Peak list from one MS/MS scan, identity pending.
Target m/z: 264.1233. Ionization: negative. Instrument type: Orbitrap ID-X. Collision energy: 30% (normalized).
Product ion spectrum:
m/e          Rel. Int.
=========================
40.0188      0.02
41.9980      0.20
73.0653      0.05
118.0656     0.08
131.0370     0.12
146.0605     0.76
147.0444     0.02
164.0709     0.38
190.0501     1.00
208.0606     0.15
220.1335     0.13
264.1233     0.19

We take [M-H]-, so the intact neutral weighs 264.1233 + 1.0073 = 265.1306 Da.
With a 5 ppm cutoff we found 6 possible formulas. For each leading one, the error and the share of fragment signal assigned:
C8H20N5O3P +0.8 ppm, 83%
C7H16FN7O3 +2.7 ppm, 90%
C14H19NO4 -3.1 ppm, 100%
The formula C14H19NO4 best accounts for the observed fragments, at -3.1 ppm and RDBE 6.
MS2 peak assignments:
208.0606 C10H10NO4-, loss of butene (C4H8)
190.0501 C10H8NO3-, loss of C4H10O
164.0709 C9H10NO2-, loss of a Boc group, as isobutene + CO2 (C5H8O2)
146.0605 C9H8NO-, loss of C5H10O3
41.9980 CNO-, loss of C13H18O3; cyanate
Fragment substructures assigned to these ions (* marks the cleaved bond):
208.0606 *OC(=O)NC(C)c1cccc(C(=O)O)c1
190.0501 *C(=O)NC(C)c1cccc(C(=O)O)c1
164.0709 *NC(C)c1cccc(C(=O)O)c1
The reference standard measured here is (S)-3-(1-TERT-BUTOXYCARBONYLAMINO-ETHYL)-BENZOIC ACID, C14H19NO4, CC(NC(=O)OC(C)(C)C)c1cccc(C(=O)O)c1.
